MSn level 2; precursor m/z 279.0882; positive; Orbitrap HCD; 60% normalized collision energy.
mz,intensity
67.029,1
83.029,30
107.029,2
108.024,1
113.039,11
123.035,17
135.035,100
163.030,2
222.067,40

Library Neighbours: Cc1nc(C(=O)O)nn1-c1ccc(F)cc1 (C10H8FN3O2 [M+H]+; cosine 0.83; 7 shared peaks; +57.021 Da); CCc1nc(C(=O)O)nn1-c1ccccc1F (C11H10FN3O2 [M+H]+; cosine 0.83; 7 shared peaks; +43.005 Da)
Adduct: [M+H]+
Formula: C12H11FN4O3
Precursor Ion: C12H12FN4O3+
Rdbe: 9
Smiles: C(=O)(O)CNC(=O)c1nc(C)n(-c2ccc(F)cc2)n1
Name: 2-{[1-(4-fluorophenyl)-5-methyl-1H-1,2,4-triazol-3-yl]formamido}acetic acid
